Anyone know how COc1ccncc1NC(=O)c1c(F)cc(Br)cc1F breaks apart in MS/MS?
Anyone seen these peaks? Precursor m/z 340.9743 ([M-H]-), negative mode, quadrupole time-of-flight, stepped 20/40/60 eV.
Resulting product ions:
190.932 100 C6H2BrF2-
170.926 23
78.920 18 Br-
Collision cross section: 163.6
